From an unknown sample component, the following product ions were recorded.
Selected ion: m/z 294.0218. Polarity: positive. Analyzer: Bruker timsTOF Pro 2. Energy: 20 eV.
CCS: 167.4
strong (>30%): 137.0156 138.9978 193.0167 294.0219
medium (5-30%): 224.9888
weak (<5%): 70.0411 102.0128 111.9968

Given [M+H]+, one obtains M = 294.0218 - 1.0073 = 293.0145 Da.
We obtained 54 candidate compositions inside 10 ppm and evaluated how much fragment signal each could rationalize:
C8H11N3O5S2 +1.7 ppm, 100%
C11H8ClN5OS +2.4 ppm, 100%
C9H7N7OS2 -2.8 ppm, 100%
Coverage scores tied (C11H8ClN5OS, C8H11N3O5S2); formula set to C11H8ClN5OS (+2.4 ppm, RDBE 10).
Product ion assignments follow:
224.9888 C9H6ClN2OS+, loss of C2H3N3
193.0167 C9H6ClN2O+, loss of C2H3N3S
111.9968 C3H2N3S+, loss of C8H7ClN2O
102.0128 C2H4N3S+, loss of C9H5ClN2O
Our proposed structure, n1nc[nH]c1SCc1nnc(-c2ccc(Cl)cc2)o1, matches the formula C11H8ClN5OS.
